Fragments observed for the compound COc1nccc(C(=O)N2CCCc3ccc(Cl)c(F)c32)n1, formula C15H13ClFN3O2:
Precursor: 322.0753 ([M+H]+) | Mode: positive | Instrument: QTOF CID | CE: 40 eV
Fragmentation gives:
322.076 3 C15H14ClFN3O2+
294.081 10 C14H14ClFN3O+
266.050 3 C12H10ClFN3O+
237.024 8
199.056 4
185.041 8
184.033 12 C9H8ClFN+
183.997 12 C8H4ClFNO+
180.002 10 C9H4ClFN+
177.059 4
168.003 3 C8H4ClFN+
161.064 3 C10H8FN+
149.064 6 C9H8FN+
111.056 19
110.048 29
109.040 100
95.025 4
82.054 8 C4H6N2+
82.030 6
81.046 8
